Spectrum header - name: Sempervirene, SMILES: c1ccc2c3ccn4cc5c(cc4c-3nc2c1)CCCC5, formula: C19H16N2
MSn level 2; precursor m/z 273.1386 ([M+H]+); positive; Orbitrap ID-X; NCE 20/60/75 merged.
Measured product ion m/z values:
| m/z | Intensity | assignment |
| ----- | ----- | ----- |
| 273.1388 | 999 | C19H17N2+ |
| 245.1074 | 167 | C17H13N2+ |
| 257.1073 | 122 | C18H13N2+ |
| 271.1230 | 121 |  |
| 230.0840 | 65 | C16H10N2+ |
| 243.0918 | 40 | C17H11N2+ |
| 246.1151 | 35 | C17H14N2+ |
| 256.0997 | 20 | C18H12N2+ |
